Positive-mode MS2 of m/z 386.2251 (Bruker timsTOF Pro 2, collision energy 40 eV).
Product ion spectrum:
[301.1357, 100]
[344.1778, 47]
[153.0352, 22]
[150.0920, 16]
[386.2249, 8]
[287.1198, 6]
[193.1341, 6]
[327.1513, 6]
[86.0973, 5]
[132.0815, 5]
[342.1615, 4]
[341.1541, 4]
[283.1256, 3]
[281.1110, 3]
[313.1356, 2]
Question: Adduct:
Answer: [M+H]+
Question: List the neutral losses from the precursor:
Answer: C3H6 (propene) to 344.1778
Question: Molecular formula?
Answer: C22H28FN3O2
Question: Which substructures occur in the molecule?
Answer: amide; methoxy; tertiary amine; aniline nitrogen; benzene ring; piperazine; aryl fluoride
Question: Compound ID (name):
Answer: 2-fluoro-3-methoxy-N-{3-methyl-5-[4-(propan-2-yl)piperazin-1-yl]phenyl}benzamide
Question: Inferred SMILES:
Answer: COc1cccc(C(=O)Nc2cc(C)cc(N3CCN(C(C)C)CC3)c2)c1F
